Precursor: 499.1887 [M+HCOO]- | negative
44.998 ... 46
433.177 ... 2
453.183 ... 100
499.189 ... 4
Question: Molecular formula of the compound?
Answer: C24H32ClFO5
Question: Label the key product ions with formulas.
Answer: 453.183 C24H31ClFO5-
Question: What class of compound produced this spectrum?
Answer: Steroids and steroid derivatives / Pregnane steroids
Question: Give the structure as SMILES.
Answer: C1CC2(C)C(=CC1=O)CCC1C3CC4OC(C)(C)OC4(C(=O)CCl)C3(C)CC(O)C12F
Question: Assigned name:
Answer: halcinonide
Question: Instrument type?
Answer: Orbitrap ID-X
Question: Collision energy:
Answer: NCE 20
